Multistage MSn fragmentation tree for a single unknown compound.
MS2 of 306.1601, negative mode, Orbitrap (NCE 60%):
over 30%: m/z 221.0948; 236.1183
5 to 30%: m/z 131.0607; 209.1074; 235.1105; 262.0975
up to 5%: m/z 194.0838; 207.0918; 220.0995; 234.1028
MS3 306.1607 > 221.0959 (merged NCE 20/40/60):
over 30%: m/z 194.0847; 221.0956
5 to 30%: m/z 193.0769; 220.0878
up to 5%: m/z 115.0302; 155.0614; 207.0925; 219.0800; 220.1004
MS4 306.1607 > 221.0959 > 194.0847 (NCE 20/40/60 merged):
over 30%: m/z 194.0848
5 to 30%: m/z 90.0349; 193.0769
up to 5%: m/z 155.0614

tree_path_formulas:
C19H20N3O- -(C5H9O)-> C14H11N3- -(CHN)-> C13H10N2-
{"adduct": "[M-H]-", "formula": "C19H21N3O", "name": "N-[2-METHYL-5-(6-METHYL-1H-1,3-BENZODIAZOL-2-YL)PHENYL]BUTANAMIDE", "smiles": "c1c(C)ccc2nc(-c3ccc(C)c(NC(=O)CCC)c3)[nH]c12"}
